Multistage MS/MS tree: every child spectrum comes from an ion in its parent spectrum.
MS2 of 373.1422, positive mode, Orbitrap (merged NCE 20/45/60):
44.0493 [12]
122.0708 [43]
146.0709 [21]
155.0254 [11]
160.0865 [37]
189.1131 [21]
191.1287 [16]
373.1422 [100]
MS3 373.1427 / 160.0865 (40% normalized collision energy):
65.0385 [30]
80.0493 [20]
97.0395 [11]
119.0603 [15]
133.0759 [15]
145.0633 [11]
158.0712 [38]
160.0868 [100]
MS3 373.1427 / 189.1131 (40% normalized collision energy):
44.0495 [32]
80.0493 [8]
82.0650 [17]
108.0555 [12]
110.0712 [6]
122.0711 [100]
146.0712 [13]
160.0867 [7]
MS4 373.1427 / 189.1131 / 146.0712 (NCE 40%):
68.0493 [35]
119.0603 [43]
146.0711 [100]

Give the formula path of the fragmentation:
C19H22ClN4O2+, minus C10H12ClNO2 gives C9H10N3+
C19H22ClN4O2+, minus C9H9ClO2 gives C10H13N4+, minus C2H5N gives C8H8N3+
adduct	[M+H]+
formula	C19H21ClN4O2
smiles	Cc1cc(OCC(=O)N2CC3CN(c4ncccn4)CC3C2)ccc1Cl
name	2-(4-chloro-3-methylphenoxy)-1-[5-(pyrimidin-2-yl)-octahydropyrrolo[3,4-c]pyrrol-2-yl]ethan-1-one
